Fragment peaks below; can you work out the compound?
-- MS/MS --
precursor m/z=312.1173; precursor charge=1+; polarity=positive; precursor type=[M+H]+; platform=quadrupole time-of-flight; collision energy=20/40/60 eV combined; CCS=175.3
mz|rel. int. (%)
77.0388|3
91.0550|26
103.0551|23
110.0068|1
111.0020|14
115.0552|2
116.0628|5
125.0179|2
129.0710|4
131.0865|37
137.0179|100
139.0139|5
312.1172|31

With [M+H]+ as the ion type, we get M = 312.1173 - 1.0073 = 311.1100.
Even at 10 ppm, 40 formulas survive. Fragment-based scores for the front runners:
C17H17N3OS +2.5 ppm, 98%
C14H15F2N3O3 +6.0 ppm, 100%
C10H14FN9S +7.5 ppm, 98%
C14H21N3OS2 -8.3 ppm, 100%
C8H16F2N7O2P +9.3 ppm, 100%
Coverage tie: C17H17N3OS and C14H15F2N3O3. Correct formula C17H17N3OS, mass error +2.5 ppm, RDBE 11.
Peak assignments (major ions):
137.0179 C6H5N2S+, loss of C11H13NO
131.0865 C10H11+, loss of C7H7N3OS
116.0628 C9H8+, loss of C8H10N3OS
103.0551 C8H7+, loss of C9H11N3OS
91.0550 C7H7+, loss of C10H11N3OS
Here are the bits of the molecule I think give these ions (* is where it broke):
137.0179 *Cc1cn2ccsc2n1
131.0865 *C1(c2ccccc2)CCC1
The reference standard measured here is N-({imidazo[2,1-b][1,3]thiazol-6-yl}methyl)-1-phenylcyclobutane-1-carboxamide, C17H17N3OS, O=C(NCc1cn2ccsc2n1)C1(c2ccccc2)CCC1.
